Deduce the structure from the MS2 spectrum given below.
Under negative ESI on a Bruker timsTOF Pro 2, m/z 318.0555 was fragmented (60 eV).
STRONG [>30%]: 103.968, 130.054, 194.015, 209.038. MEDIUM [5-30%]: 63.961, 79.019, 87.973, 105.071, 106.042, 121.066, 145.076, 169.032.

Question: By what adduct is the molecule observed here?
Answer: [M-H]-
Question: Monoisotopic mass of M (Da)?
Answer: 319.0627
Question: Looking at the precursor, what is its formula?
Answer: C14H12N3O4S-
Question: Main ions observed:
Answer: 169.032 C8H9O2S-, 106.042 C5H4N3-, 105.071 C8H9-, 63.961 O2S-
Question: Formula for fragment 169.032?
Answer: C8H9O2S-
Question: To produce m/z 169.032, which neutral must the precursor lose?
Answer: C6H3N3O2
Question: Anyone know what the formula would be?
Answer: C14H13N3O4S
Question: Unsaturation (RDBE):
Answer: 10
Question: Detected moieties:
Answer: sulfonamide; benzene ring; furan
Question: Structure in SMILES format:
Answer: CCc1cccc(S(=O)(=O)Nc2nnc(-c3ccco3)o2)c1
